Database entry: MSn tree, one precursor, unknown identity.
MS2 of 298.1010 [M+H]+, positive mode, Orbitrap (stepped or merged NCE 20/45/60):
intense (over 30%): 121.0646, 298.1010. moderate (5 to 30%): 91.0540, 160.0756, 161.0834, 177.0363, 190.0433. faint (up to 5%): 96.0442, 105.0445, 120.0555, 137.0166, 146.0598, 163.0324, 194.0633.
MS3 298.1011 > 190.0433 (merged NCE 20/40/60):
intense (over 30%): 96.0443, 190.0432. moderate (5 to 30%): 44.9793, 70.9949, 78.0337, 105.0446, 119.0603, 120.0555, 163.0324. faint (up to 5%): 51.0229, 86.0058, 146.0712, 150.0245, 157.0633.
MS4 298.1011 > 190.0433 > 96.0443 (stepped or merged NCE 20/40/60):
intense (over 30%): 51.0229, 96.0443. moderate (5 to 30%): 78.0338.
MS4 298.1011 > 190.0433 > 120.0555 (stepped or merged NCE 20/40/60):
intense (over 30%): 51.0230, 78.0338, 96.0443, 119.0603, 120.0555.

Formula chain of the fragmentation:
C16H16N3OS+ -(C7H8O)-> C9H8N3S+
formula	C16H15N3OS
smiles	COc1cccc(Cc2csc(Nc3ccccn3)n2)c1
name	4-(3-methoxybenzyl)-N-(pyridin-2-yl)thiazol-2-amine
